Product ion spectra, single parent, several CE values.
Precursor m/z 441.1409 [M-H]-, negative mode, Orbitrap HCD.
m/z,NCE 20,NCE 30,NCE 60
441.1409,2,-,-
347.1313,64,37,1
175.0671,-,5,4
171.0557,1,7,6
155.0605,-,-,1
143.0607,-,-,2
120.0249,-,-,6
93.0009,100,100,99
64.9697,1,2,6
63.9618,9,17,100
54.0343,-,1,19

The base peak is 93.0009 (C2H5O2S-) when the collision energy is low and 63.9618 (O2S-) when it is high.
{"fragments": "347.1313 C20H16FN4O-, 93.0009 C2H5O2S-, 63.9618 O2S-, 54.0343 C3H4N-", "formula": "C22H23FN4O3S", "smiles": "Cn1nc(-c2ccc(F)cc2)cc1C(=O)Nc1ccc2c(c1)CCCN2S(=O)(=O)CC"}
